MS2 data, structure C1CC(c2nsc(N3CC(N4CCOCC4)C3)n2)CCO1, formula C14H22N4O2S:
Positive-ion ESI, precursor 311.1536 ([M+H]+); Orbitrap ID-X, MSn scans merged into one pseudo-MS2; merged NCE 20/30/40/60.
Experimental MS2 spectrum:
+++ (over 30%): 311.1538 [C14H23N4O2S+]; 141.1022 [C7H13N2O+]; 171.0587 [C7H11N2OS+]; 100.0756 [C5H10NO+]; 112.0756 [C6H10NO+]
++ (5 to 30%): 68.0493 [C4H6N+]; 67.0541 [C5H7+]; 126.0914 [C7H12NO+]
